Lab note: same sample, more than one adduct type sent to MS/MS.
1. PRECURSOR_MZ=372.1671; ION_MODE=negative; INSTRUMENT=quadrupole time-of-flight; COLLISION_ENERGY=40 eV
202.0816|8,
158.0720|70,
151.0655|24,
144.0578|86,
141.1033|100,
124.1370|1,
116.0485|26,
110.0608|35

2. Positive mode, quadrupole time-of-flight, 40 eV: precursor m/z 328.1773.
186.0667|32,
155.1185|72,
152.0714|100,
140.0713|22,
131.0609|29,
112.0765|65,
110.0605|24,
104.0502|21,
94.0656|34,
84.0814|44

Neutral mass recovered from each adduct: 327.1689 from 372.1671 as [M+HCOO]-, 327.1700 from 328.1773 as [M+H]+.
1. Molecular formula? C17H21N5O2
2. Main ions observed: from the [M+HCOO]- precursor, 158.0720 C9H8N3-; 144.0578 C8H6N3-; 141.1033 C7H13N2O-; 110.0608 C6H8NO-
3. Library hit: N-methyl-1-[2-(3-phenyl-1H-1,2,4-triazol-1-yl)acetyl]piperidine-3-carboxamide
4. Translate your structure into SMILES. CNC(=O)C1CCCN(C(=O)Cn2cnc(-c3ccccc3)n2)C1
